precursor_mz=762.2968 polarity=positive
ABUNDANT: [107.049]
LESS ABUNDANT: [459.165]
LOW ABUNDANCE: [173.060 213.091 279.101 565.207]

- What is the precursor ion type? [M+NH4]+
- Neutral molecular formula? C37H44O16
- Into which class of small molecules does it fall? Organooxygen compounds / Carbohydrates and carbohydrate conjugates
- What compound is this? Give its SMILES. CC(=O)OC(C)C(O)(Cc1ccc(O)cc1)C(=O)OC(C)C(O)(Cc1ccc(O)cc1)C(=O)OCc1ccc(OC2OC(CO)C(O)C(O)C2O)cc1
- MS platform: Orbitrap ID-X
- Collision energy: 20% (normalized)
